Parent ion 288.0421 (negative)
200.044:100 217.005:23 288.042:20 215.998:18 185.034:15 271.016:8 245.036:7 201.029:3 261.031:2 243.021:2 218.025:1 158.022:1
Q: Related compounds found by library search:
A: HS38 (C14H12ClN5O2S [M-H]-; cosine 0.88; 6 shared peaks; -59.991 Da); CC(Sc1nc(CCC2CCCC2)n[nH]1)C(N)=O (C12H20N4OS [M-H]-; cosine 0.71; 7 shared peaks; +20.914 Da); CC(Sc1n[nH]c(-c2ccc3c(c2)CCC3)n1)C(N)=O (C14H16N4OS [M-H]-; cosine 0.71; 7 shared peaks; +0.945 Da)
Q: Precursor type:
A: [M-H]-
Q: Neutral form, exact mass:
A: 289.0497
Q: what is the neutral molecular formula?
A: C11H10F3N3OS
Q: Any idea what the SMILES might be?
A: Cc1cc(C(F)(F)F)c(C#N)c(SC(C)C(N)=O)n1
Q: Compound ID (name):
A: 2-{[3-cyano-6-methyl-4-(trifluoromethyl)pyridin-2-yl]sulfanyl}propanamide
Q: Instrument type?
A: Bruker timsTOF Pro 2
Q: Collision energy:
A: 20 eV
Q: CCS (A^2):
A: 155.2
